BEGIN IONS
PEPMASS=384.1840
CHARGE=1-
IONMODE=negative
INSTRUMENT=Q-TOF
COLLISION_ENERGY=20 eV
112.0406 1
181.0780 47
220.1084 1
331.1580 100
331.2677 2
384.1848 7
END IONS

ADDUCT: [M-H]-
NEUTRAL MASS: 385.1914
CANDIDATE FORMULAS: C12H25F6N5O2 (+0.1 ppm), C20H24FN5O2 (-0.3 ppm), C14H30Cl2FN7 (-2.9 ppm), C22H27NO5 (+6.1 ppm), C14H31N3O7S (+7.8 ppm); 57 CHNOPSFCl formulas within 10 ppm
FORMULA: C20H24FN5O2
FRAGMENTS: 331.1580 C17H20FN4O2-, 181.0780 C9H10FN2O-
GROUPS: amide; nitrile; benzene ring; pyrazole; aryl fluoride
SMILES: Cc1nn(CCC#N)c(C)c1CCC(=O)N(C)CC(=O)Nc1cccc(F)c1
